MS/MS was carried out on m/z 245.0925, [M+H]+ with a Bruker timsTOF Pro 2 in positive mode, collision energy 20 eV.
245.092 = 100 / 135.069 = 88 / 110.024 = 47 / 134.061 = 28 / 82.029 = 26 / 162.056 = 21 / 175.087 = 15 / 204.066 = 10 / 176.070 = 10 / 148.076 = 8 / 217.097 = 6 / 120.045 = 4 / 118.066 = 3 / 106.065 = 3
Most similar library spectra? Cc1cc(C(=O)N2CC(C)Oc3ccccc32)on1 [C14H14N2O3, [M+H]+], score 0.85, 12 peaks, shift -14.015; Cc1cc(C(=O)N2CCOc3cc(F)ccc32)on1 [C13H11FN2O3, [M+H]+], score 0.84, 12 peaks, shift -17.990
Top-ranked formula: C13H12N2O3
Main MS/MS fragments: 135.069 C8H9NO+; 134.061 C8H8NO+; 110.024 C5H4NO2+
Output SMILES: Cc1cc(C(=O)N2CCOc3ccccc32)on1
